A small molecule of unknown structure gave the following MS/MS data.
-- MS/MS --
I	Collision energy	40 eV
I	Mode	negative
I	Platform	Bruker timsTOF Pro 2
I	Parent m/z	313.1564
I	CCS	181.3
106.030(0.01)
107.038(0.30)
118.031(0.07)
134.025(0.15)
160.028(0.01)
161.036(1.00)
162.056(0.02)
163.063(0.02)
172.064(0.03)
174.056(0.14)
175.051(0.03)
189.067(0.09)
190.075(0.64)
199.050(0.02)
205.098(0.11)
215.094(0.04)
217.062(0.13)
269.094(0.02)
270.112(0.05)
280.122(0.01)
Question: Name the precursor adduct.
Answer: [M-H]-
Question: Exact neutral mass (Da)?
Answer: 314.1630
Question: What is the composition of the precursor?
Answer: C18H21N2O3-
Question: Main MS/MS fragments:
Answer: 190.075 C10H10N2O2-, 161.036 C8H5N2O2-, 107.038 C6H5NO-
Question: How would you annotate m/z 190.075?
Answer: C10H10N2O2-
Question: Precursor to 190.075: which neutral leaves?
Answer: C8H11O
Question: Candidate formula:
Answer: C18H22N2O3
Question: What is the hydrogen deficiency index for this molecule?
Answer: 9
Question: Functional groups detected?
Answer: amide; methoxy; benzene ring
Question: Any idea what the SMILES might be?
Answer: COc1ccc(NC(=O)CC2C=CCC2)c(C(=O)NC2CC2)c1
